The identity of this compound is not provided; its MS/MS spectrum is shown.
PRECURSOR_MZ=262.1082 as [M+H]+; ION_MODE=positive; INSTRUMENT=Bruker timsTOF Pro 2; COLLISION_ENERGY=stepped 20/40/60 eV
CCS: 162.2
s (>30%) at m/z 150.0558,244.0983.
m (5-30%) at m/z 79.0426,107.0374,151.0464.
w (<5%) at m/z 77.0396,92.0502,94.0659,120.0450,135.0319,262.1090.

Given [M+H]+, one obtains M = 262.1082 - 1.0073 = 261.1009 Da.
The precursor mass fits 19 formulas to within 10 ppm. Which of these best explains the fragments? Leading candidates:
C7H15N7O2S +0.5 ppm, 56%
C14H15NO4 +3.1 ppm, 95%
C12H17F2NOS +4.0 ppm, 59%
C7H12FN7O3 +9.0 ppm, 56%
C14H15NO4 explains m/z 150.0558 as C8H8NO2+, a fragment for which C12H17F2NOS has no subformula.
Record: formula C14H15NO4; mass accuracy +3.1 ppm; RDBE 8; chosen by fragment support.
Fragment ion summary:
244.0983 C14H14NO3+, loss of water (H2O)
150.0558 C8H8NO2+, loss of C6H8O2
135.0319 C7H5NO2+, loss of C7H11O2
120.0450 C7H6NO+, loss of C7H10O3
107.0374 C6H5NO+, loss of C8H11O3
92.0502 C6H6N+, loss of C8H10O4
79.0426 C5H5N+, loss of C9H11O4
The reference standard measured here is 4-(cyclopent-3-ene-1-amido)-2-methoxybenzoic acid, C14H15NO4, COc1cc(NC(=O)C2CC=CC2)ccc1C(=O)O.
